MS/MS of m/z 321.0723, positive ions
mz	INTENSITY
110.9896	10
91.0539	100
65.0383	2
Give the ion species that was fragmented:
[M+H]+
Calculate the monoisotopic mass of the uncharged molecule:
320.0653
Formulas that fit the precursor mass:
C15H16N2O2S2 (-0.9 ppm), C7H9F5N6O3 (-1.9 ppm), C8H19ClFN4O2PS (+3.5 ppm); 44 CHNOPSFCl formulas within 5 ppm
Anyone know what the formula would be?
C15H16N2O2S2
Calculated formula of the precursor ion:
C15H17N2O2S2+
functional_groups:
amide, alcohol, benzene ring, thiophene
Structure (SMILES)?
c1ccccc1CN(CCO)C(=S)NC(=O)c1cccs1
MS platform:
Orbitrap ID-X
CE:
NCE 60%
